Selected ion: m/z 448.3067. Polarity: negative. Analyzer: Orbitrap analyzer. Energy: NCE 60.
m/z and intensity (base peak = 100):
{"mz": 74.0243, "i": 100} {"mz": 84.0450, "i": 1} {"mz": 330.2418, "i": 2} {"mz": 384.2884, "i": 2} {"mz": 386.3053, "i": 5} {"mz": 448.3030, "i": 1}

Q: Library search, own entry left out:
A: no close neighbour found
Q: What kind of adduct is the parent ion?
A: [M-H]-
Q: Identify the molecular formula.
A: C26H43NO5
Q: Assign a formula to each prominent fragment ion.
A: 386.3053 C25H40NO2-, 74.0243 C2H4NO2-
Q: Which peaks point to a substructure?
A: 74.0243 = glycinate
Q: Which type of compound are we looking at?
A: Lipids and lipid-like molecules > Steroids and steroid derivatives > Bile acids, alcohols and derivatives
Q: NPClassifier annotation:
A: Terpenoids; Steroids
Q: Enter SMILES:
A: CC(CCC(=O)NCC(=O)O)C1CCC2C3C(O)CC4CC(O)CCC4(C)C3CCC12C
Q: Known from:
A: Homo sapiens
